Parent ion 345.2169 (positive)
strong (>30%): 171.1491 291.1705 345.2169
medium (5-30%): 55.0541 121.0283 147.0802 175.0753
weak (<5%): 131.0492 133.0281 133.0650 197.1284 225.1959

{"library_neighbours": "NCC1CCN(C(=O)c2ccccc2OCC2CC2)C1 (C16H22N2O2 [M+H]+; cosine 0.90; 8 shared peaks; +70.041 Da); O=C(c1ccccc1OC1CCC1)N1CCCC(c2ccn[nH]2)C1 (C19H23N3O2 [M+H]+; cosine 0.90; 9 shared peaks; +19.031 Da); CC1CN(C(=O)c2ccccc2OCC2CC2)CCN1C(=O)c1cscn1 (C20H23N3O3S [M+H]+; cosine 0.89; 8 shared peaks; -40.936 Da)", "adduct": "[M+H]+", "neutral_mass": "344.2100", "formula": "C20H28N2O3", "groups": "amide, tertiary amine, benzene ring, piperazine", "smiles": "O=C(c1ccccc1OCC1CC1)N1CCN(C2CCOCC2)CC1", "instrument": "Orbitrap ID-X", "collision_energy": "NCE 20"}
